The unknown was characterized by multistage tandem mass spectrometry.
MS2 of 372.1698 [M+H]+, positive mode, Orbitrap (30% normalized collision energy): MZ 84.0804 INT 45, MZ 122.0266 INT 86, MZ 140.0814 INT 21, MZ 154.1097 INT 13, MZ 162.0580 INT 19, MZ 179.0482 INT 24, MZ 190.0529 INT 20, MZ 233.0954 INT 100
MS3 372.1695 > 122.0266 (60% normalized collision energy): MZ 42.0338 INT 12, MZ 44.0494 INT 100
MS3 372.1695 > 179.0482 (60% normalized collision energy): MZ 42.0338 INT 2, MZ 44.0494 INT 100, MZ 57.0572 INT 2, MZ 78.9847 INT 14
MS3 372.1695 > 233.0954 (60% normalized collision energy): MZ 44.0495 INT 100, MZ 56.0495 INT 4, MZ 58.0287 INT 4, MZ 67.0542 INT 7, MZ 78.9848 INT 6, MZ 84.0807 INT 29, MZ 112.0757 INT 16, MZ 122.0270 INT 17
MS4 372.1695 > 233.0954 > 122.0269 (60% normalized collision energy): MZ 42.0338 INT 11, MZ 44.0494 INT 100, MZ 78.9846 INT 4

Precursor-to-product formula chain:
C15H26N5O4S+ -(C12H18N4O2)-> C3H8NO2S+
C15H26N5O4S+ -(C10H15N3O)-> C5H11N2O3S+
C15H26N5O4S+ -(C6H9N3O)-> C9H17N2O3S+ -(C6H9NO)-> C3H8NO2S+
Q: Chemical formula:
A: C15H25N5O4S
Q: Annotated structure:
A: CN(C)c1nccnc1OC1CCCN(C(=O)CN(C)S(C)(=O)=O)C1
